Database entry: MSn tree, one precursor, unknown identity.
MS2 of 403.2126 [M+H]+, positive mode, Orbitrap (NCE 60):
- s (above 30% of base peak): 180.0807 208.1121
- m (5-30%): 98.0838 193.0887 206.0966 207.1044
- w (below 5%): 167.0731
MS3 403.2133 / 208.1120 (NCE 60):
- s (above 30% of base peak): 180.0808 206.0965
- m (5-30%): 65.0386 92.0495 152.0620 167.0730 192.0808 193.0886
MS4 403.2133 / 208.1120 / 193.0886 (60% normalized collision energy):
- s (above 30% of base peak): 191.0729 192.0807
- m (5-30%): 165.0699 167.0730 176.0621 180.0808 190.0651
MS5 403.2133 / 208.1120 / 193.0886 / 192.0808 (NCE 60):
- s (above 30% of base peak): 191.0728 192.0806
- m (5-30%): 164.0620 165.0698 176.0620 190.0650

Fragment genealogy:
C24H27N4O2+, minus C9H13N3O2 gives C15H14N+, minus CH3 gives C14H11N+, minus H gives C14H10N+
Q: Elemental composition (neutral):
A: C24H26N4O2
Q: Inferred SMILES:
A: CCN(C(=O)c1cc2n(n1)CCCO2)C(c1cccnc1)c1ccc2c(c1)CCC2
